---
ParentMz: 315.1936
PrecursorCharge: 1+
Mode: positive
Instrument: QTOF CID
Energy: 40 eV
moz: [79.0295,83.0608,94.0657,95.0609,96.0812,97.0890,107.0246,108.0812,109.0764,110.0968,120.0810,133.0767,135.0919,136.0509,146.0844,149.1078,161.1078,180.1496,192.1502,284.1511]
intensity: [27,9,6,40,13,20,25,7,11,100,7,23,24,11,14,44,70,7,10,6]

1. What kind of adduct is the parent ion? [M+H]+
2. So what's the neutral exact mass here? 314.1855
3. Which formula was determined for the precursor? C16H23N6O+
4. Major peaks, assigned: 161.1078 C10H13N2+; 149.1078 C9H13N2+; 110.0968 C7H12N+
5. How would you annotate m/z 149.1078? C9H13N2+
6. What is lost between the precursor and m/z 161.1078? C6H10N4O
7. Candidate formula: C16H22N6O
8. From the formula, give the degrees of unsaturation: 9
9. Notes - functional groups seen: amide; tertiary amine; piperidine; pyrazole
10. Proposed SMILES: CN1CCCC(CNC(=O)c2cnccn2)C1c1ccnn1C
11. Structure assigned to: N-{[(2R,3S)-1-methyl-2-(1-methyl-1H-pyrazol-5-yl)piperidin-3-yl]methyl}pyrazine-2-carboxamide
